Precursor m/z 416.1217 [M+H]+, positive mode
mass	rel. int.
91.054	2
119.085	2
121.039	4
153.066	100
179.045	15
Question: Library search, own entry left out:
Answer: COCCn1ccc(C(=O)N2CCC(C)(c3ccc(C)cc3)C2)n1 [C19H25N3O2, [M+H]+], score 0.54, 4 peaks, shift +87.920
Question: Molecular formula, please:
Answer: C21H16F3N3O3
Question: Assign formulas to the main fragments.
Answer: 179.045 C8H7N2O3+; 153.066 C7H9N2O2+; 121.039 C6H5N2O+
Question: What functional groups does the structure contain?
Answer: amide, imide, methoxy, urea, benzene ring, pyridine, trifluoromethyl
Question: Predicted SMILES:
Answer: COc1ccncc1C(=O)NC(=O)Nc1ccc(-c2ccccc2)c(C(F)(F)F)c1
Question: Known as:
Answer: S1P1 Agonist III
Question: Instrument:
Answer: Orbitrap ID-X
Question: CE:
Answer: 30% (normalized)
